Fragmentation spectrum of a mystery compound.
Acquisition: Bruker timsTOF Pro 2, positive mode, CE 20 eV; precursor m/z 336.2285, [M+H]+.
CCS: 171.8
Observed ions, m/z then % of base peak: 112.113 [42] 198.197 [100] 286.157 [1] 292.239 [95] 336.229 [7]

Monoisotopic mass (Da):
335.2209
Composition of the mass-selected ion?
C18H30N3O3+
Formula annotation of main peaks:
292.239 C17H30N3O+; 198.197 C11H24N3+; 112.113 C7H14N+
What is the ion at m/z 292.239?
C17H30N3O+
Which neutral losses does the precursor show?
CO2 (carbon dioxide) to 292.239
Formula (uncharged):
C18H29N3O3
Index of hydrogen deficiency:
6
Notes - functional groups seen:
carboxylic acid, amide, tertiary amine, piperidine, piperazine
Inferred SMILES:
CN1CCCCC1CN1CCN(C(=O)C2(C(=O)O)CC=CC2)CC1
